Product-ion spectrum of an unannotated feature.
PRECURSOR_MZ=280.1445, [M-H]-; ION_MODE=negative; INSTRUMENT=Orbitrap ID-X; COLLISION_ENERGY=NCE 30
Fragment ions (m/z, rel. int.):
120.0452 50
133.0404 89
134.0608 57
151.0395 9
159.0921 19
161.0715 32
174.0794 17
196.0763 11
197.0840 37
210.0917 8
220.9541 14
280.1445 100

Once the [M-H]- adduct is accounted for, M = 280.1445 + 1.0073 = 281.1518 Da.
A 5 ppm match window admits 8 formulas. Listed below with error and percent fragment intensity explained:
C10H16FN9 +1.8 ppm, 6%
C7H17F2N9O -2.3 ppm, 53%
C17H19N3O -3.7 ppm, 93%
C9H21ClFN7 -4.7 ppm, 22%
Result: C17H19N3O explains the most MS/MS signal at -3.7 ppm, RDBE 10.
Reading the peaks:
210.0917 C14H12NO-, loss of C3H6N2
197.0840 C13H11NO-, loss of C4H7N2
196.0763 C13H10NO-, loss of C4H8N2
174.0794 C10H10N2O-, loss of C7H8N
161.0715 C9H9N2O-, loss of C8H9N
159.0921 C10H11N2-, loss of C7H7NO
120.0452 C7H6NO-, loss of C10H12N2
Matched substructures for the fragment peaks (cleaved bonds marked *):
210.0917 *CN(c1ccc(C)cc1)c1cccc(O)c1
197.0840 *N(c1ccc(C)cc1)c1cccc(O)c1
196.0763 *N(c1ccc(C)cc1)c1cccc(O)c1
120.0452 *CN(*)c1cccc(O)c1
Conclusion: phentolamine, C17H19N3O, Cc1ccc(N(CC2=NCCN2)c2cccc(O)c2)cc1.
State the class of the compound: Organic nitrogen compounds > Organonitrogen compounds > Amines
